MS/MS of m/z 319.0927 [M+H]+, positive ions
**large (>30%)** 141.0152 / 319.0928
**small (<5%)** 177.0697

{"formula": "C13H16F2N2O3S", "fragments": "141.0152 C7H3F2O+", "smiles": "CCS(=O)(=O)N1CCN(C(=O)c2c(F)cccc2F)CC1", "instrument": "Bruker timsTOF Pro 2", "collision_energy": "20 eV", "ccs": "165.4"}
